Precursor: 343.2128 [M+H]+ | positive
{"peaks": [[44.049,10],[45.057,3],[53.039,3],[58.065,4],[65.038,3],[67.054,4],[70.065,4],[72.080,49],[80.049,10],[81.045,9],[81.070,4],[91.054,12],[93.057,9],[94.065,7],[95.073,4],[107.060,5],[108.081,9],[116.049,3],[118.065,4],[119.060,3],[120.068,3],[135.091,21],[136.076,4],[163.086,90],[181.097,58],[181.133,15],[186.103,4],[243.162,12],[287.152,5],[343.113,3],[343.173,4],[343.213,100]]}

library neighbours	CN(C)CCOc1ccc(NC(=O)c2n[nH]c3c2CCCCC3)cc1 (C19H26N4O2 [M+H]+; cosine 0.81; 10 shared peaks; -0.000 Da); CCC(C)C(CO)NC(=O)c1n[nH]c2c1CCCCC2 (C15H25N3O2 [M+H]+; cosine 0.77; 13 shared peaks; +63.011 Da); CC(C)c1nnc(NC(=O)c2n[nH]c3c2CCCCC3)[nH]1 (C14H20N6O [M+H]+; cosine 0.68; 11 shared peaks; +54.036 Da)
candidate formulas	C19H26N4O2 (-0.2 ppm), C12H26N10S (-2.2 ppm), C14H26F4N4O (+3.7 ppm); 18 CHNOPSFCl formulas within 5 ppm
formula	C19H26N4O2
precursor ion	C19H27N4O2+
smiles	CC(C)(C)OC(=O)N1CCCN(c2[nH]ncc2-c2ccccc2)CC1
instrument	Orbitrap ID-X, MSn scans merged into one pseudo-MS2
collision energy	stepped or merged NCE 20/40/45/60
